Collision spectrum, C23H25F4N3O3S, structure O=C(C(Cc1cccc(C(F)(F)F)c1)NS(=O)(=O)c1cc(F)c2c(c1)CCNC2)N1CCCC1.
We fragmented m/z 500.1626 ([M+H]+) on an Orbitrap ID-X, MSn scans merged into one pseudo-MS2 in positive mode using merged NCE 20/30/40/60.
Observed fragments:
**high, above 30% of base peak** 214.033 [C9H9FNO2S+],166.066,150.071 [C9H9FN+],149.063,148.056 [C9H7FN+],135.048,123.060 [C8H8F+],108.037,107.029 [C7H4F+],72.080 [C4H10N+],56.013 [C2H2NO+],55.054 [C4H7+]
**mid, 5-30%** 500.163 [C23H26F4N3O3S+],198.038 [C9H9FNOS+],178.078,133.045 [C9H6F+],129.044,121.045 [C8H6F+],103.054 [C8H7+],98.060 [C5H8NO+]
